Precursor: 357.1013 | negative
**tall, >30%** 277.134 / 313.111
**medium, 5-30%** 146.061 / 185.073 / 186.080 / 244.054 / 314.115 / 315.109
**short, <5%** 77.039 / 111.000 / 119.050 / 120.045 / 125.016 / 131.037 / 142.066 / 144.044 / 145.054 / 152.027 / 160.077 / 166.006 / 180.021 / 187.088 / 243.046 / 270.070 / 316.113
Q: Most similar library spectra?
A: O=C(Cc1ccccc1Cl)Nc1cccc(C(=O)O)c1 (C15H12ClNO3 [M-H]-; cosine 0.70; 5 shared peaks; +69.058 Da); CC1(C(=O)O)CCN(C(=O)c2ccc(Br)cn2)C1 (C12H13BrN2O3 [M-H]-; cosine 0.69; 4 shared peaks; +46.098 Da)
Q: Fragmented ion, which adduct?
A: [M-H]-
Q: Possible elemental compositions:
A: C10H21ClFN6O3P (+0.1 ppm), C19H19ClN2O3 (+0.4 ppm), C10H24ClN6O2PS (-6.1 ppm), C11H24FN4O2PS2 (+6.5 ppm); 104 CHNOPSFCl formulas within 10 ppm
Q: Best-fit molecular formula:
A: C19H19ClN2O3
Q: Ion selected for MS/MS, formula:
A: C19H18ClN2O3-
Q: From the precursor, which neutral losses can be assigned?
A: CO2 (carbon dioxide) to 313.111
Q: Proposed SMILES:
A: O=C(O)c1ccc(C(=O)N2CCN(Cc3ccccc3Cl)CC2)cc1
Q: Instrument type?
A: Bruker timsTOF Pro 2
Q: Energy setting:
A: 40 eV
Q: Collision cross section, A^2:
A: 202.4
